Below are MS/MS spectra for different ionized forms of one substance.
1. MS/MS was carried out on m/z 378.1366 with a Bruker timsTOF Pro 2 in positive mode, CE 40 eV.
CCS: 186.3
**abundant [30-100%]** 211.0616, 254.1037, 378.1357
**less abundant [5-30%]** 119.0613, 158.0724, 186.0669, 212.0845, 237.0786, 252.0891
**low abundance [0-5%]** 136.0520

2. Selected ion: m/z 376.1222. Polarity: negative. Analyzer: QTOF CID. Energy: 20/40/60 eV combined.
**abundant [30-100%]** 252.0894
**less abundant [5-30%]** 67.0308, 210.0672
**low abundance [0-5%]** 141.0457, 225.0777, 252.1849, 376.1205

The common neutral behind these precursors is 377.1293 from 378.1366 as [M+H]+, 377.1295 from 376.1222 as [M-H]-.
Proposed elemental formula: C20H16FN5O2. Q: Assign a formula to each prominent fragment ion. from the [M-H]- precursor, 252.0894 C13H10N5O-. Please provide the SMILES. O=c1[nH]c(N2CCOc3cccc(F)c3C2)nc2c1cnn2-c1ccccc1. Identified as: 6-(6-fluoro-2,3,4,5-tetrahydro-1,4-benzoxazepin-4-yl)-1-phenyl-1H,4H,5H-pyrazolo[3,4-d]pyrimidin-4-one.
